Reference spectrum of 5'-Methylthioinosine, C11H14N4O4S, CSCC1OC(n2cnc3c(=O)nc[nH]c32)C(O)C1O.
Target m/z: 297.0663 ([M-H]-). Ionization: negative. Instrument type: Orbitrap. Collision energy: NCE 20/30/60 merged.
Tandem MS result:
above 30% of base peak at m/z 135.0307 [C5H3N4O-] 297.0646 [C11H13N4O4S-].
5-30% at m/z 92.0251 108.0200 126.0306.
